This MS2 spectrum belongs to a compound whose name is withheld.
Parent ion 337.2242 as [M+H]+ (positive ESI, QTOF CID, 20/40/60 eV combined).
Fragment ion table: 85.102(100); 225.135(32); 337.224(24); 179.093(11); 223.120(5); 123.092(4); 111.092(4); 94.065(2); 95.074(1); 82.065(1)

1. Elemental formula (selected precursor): C17H29N4O3+
2. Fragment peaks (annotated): 225.135 C10H17N4O2+, 223.120 C10H15N4O2+, 179.093 C8H11N4O+, 85.102 C6H13+
3. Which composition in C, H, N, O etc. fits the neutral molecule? C17H28N4O3
4. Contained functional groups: ester; amide; piperidine
5. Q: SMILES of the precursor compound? CCOC(=O)c1nc(C2CCN(C(=O)C(C)(C)C(C)C)CC2)n[nH]1
